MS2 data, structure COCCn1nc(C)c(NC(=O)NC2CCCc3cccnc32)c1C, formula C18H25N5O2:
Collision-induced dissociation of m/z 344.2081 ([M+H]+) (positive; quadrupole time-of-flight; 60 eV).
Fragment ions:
- Tall, > 30 %: 117.058 [C8H7N+],132.081 [C9H10N+]
- Medium, 5–30 %: 130.066 [C9H8N+]
- Short, ≤ 5 %: 90.047 [C7H6+],115.055 [C9H7+]
CCS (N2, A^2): 184.2
